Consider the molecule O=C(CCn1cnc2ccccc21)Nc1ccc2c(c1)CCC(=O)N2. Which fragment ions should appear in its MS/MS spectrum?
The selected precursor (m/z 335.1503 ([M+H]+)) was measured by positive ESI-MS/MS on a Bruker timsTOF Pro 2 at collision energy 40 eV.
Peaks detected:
  Mz 119.0609 Int 24 "C7H7N2+"
  Mz 133.0765 Int 8 "C8H9N2+"
  Mz 161.0716 Int 100 "C9H9N2O+"
  Mz 163.0870 Int 5 "C9H11N2O+"
  Mz 175.0872 Int 27 "C10H11N2O+"
  Mz 189.0666 Int 3 "C10H9N2O2+"
  Mz 189.1027 Int 2 "C11H13N2O+"
  Mz 217.0979 Int 13 "C12H13N2O2+"
  Mz 335.1506 Int 2 "C19H19N4O2+"
CCS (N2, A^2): 189.6
